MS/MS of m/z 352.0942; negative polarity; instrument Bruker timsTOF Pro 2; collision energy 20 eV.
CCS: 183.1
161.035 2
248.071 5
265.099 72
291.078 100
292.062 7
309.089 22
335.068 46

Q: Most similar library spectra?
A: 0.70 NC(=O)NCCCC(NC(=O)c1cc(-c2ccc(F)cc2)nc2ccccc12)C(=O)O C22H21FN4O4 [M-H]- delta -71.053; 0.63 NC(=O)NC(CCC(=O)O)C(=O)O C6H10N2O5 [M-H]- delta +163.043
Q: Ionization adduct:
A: [M-H]-
Q: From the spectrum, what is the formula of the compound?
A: C18H15N3O5
Q: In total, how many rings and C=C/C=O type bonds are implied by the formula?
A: 13
Q: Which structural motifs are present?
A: lactone; amide; imide; urea; benzene ring
Q: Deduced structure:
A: O=C1OC(C(=O)Nc2cccc(C(=O)NC(N)=O)c2)Cc2ccccc21
